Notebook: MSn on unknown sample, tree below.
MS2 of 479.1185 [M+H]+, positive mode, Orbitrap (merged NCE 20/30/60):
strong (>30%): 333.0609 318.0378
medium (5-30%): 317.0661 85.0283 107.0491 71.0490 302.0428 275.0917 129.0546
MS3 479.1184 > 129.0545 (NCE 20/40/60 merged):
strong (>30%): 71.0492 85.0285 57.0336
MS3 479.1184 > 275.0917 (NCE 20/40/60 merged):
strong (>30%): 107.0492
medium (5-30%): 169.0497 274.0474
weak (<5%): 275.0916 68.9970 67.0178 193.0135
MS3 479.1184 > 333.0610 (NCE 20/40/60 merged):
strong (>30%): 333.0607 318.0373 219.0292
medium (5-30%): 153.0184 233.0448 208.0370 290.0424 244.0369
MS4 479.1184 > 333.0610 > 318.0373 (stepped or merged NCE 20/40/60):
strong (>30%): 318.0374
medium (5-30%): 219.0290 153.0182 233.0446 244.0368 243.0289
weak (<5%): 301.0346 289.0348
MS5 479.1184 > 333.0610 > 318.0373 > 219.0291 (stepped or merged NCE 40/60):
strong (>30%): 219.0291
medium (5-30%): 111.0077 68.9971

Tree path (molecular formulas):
C22H23O12+ -(C16H14O9)-> C6H9O3+
C22H23O12+ -(C6H10O4)-> C16H13O8+ -(CH3)-> C15H10O8+ -(C4H3O3)-> C11H7O5+
Question: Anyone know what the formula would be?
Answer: C22H22O12
Question: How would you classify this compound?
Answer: Phenylpropanoids and polyketides > Flavonoids > Flavonoid glycosides
Question: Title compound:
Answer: Mearnsitrin
Question: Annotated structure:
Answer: C1(Oc2c(-c3cc(O)c(OC)c(O)c3)oc3cc(O)cc(O)c3c2=O)OC(C)C(O)C(O)C1O
Question: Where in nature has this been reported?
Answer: Syzygium samarangense, Acacia silvestris, Acacia mearnsii, among others
